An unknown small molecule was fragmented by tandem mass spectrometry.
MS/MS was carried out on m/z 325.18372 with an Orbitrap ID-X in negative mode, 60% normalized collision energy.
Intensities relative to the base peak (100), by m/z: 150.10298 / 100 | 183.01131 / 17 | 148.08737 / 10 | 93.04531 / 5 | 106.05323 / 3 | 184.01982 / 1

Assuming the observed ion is [M-H]-, M is 325.18372 + 1.0073 = 326.1910 Da.
Candidate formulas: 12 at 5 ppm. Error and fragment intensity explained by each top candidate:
C19H23FN4 +1.0 ppm, 87%
C16H32F2S2 -1.1 ppm, 13%
C10H26N6O6 -1.2 ppm, 13%
C9H21F3N10 +2.2 ppm, 80%
C16H24F2N4O -2.5 ppm, 99%
Fragment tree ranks C16H24F2N4O first (-2.5 ppm, RDBE 6).
Main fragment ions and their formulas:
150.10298 C8H12N3-, loss of C8H11F2NO
148.08737 C8H10N3-, loss of C8H13F2NO
93.04531 C5H5N2-, loss of C11H18F2N2O
Fragment-to-structure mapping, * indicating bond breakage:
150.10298 *N1CCC(c2cnc[nH]2)CC1
148.08737 *N1CCC(c2cnc[nH]2)CC1
So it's O=C(NCC1CCCCC1(F)F)N1CCC(c2cnc[nH]2)CC1, which fits C16H24F2N4O.
